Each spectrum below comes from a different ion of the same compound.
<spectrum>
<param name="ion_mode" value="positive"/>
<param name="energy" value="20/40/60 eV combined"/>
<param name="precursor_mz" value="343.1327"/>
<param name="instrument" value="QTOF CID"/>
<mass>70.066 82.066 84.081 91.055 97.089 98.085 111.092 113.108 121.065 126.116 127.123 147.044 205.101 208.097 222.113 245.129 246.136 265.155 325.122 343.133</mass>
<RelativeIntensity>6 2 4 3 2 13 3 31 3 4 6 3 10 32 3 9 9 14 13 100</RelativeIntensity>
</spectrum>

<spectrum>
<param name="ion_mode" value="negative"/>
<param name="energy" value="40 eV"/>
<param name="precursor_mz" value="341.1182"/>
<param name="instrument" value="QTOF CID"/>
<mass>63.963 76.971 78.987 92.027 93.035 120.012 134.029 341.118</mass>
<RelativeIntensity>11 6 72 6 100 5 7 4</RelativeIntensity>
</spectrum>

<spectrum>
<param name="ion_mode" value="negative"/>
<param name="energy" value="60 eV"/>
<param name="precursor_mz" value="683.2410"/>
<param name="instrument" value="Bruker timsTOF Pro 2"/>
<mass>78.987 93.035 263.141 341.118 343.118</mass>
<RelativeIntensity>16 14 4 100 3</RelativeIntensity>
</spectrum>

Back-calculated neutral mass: 342.1254 from 343.1327 as [M+H]+, 342.1255 from 341.1182 as [M-H]-, 342.1241 from 683.2410 as [2M-H]-.
Formula: C15H22N2O5S
Fragments: from the [2M-H]- precursor, 341.118 C15H21N2O5S-, 263.141 C14H19N2O3-, 93.035 C6H5O-, 78.987 CH3O2S-
Smiles: CC1CN(CCOc2cccc(C(=O)O)c2)CCN1S(C)(=O)=O
